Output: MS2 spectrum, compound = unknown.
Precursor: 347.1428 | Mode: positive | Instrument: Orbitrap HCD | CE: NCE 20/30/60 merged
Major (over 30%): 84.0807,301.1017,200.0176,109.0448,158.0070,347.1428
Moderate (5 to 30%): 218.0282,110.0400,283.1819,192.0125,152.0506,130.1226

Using [M+H]+, the arithmetic 347.1428 - 1.0073 gives 346.1355 Da for M.
With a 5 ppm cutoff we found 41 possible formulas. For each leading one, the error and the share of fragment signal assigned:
C16H16F2N6O +0.5 ppm, 86%
C10H18N8O6 +1.7 ppm, 76%
C15H23FN2O4S -2.1 ppm, 100%
C13H17F3N6O2 -2.8 ppm, 86%
C16H16F2N6O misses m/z 158.0070; C15H23FN2O4S gets it as C6H5FNOS+.
Top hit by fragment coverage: C15H23FN2O4S [-2.1 ppm, RDBE 5]
Annotated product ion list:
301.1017 C13H18FN2O3S+, loss of ethanol (C2H6O)
218.0282 C8H9FNO3S+, loss of C7H15NO
200.0176 C8H7FNO2S+, loss of C7H17NO2
158.0070 C6H5FNOS+, loss of C9H19NO3
152.0506 C8H7FNO+, loss of C7H17NO3S
130.1226 C7H16NO+, loss of C8H8FNO3S
110.0400 C6H5FN+, loss of C9H19NO4S
109.0448 C7H6F+, loss of C8H18N2O4S; fluorobenzyl
84.0807 C5H10N+, loss of C10H14FNO4S; tetrahydropyridinium (piperidine type)
The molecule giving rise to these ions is O(CC)C1CCCN(S(=O)(=O)c2cc(F)ccc2NCCO)C1 (C15H23FN2O4S).
